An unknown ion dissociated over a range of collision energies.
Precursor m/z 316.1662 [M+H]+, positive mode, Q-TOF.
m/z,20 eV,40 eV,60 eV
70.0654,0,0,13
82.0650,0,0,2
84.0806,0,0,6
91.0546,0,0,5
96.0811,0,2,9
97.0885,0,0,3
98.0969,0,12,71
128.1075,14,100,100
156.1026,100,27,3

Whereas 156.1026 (C8H14NO2+) is the most intense fragment under gentle conditions, 128.1075 (C7H14NO+) prevails under harsh ones.
fragments: 156.1026 C8H14NO2+; 128.1075 C7H14NO+; 98.0969 C6H12N+; 70.0654 C4H8N+
formula: C17H21N3O3
smiles: COC(=O)C1CCCCN1Cc1nc(Cc2ccccc2)no1
name: methyl 1-[(3-benzyl-1,2,4-oxadiazol-5-yl)methyl]piperidine-2-carboxylate
